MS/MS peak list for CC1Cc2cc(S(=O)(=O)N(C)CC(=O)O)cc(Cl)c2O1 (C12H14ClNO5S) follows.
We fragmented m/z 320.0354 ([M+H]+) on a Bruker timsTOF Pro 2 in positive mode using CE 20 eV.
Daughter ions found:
<5%:
114.0919; 132.1026
5-30%:
167.0269 [C9H8ClO+]; 183.0214; 274.0304 [C11H13ClNO3S+]
>30%:
230.9881 [C9H8ClO3S+]
CCS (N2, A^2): 168.2
